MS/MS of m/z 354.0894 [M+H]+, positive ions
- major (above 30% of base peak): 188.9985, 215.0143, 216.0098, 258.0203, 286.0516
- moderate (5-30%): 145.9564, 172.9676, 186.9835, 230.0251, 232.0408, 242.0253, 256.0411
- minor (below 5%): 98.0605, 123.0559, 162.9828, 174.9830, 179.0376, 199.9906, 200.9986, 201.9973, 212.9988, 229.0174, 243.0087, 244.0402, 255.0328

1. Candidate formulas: C12H20ClN3O5S (+2.6 ppm), C15H17Cl2N5O (+3.1 ppm), C21H11N3O3 (+5.9 ppm), C18H15ClF3NO (+7.6 ppm); 109 CHNOPSFCl formulas within 10 ppm
2. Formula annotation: C15H17Cl2N5O
3. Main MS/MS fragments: 286.0516 C12H14Cl2N3O+, 258.0203 C10H10Cl2N3O+, 216.0098 C8H8Cl2N3+, 215.0143 C9H9Cl2N2+, 188.9985 C7H7Cl2N2+
4. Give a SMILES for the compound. O=C(CCn1ccnc1)N1CCN(c2ncc(Cl)cc2Cl)CC1
5. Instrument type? Bruker timsTOF Pro 2
6. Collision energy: 40 eV
7. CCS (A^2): 185.3
